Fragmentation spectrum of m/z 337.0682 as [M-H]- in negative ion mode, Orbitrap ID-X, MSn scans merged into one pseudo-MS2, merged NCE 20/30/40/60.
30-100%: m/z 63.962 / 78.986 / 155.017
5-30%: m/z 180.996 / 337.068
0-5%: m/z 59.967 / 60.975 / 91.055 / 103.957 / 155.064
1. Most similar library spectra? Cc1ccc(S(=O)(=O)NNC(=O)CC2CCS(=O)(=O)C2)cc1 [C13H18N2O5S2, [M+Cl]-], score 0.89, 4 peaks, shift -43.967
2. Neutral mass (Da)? 338.0759
3. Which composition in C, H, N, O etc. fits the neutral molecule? C15H18N2O3S2
4. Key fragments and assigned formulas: 155.017 C7H7O2S-; 78.986 CH3O2S-; 63.962 O2S-
5. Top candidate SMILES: CC(C)(C)c1csc(NC(=O)CS(=O)(=O)c2ccccc2)n1
